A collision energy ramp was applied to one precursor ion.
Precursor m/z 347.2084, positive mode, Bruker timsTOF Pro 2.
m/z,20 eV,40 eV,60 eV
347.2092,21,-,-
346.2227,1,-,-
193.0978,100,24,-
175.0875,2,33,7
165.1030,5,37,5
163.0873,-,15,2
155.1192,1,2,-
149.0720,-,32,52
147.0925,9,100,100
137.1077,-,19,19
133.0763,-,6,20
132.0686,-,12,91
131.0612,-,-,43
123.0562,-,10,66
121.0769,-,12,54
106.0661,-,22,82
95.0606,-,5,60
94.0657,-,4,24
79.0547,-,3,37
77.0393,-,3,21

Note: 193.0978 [C10H13N2O2+] is the top peak at low CE, replaced by 147.0925 [C9H11N2+] once the energy is high.
{"adduct": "[M+H]+", "fragments": "193.0978 C10H13N2O2+; 175.0875 C10H11N2O+; 165.1030 C9H13N2O+; 163.0873 C9H11N2O+; 149.0720 C8H9N2O+; 147.0925 C9H11N2+; 137.1077 C8H13N2+; 133.0763 C8H9N2+", "formula": "C18H26N4O3", "smiles": "CN1CC2C(CCCN2C(=O)c2cn(C)nc2C2CCOCC2)C1=O", "name": "(4aR,7aS)-6-methyl-1-[1-methyl-3-(oxan-4-yl)-1H-pyrazole-4-carbonyl]-octahydro-1H-pyrrolo[3,4-b]pyridin-5-one"}
